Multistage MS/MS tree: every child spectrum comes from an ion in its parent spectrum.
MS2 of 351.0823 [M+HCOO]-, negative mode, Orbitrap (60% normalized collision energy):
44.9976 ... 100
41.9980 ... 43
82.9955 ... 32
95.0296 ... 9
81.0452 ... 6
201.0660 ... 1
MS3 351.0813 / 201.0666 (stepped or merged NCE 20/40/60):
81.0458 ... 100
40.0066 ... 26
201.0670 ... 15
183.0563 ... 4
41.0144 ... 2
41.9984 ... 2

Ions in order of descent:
C16H16FN2O4S-, minus C5H7FO2S gives C11H9N2O2-
What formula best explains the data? C15H15FN2O2S
Give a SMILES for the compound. c1(C(=O)NCCCNC(=O)c2cccs2)ccccc1F
Chemical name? N-(3-{[(2-fluorophenyl)carbonyl]amino}propyl)thiophene-2-carboxamide
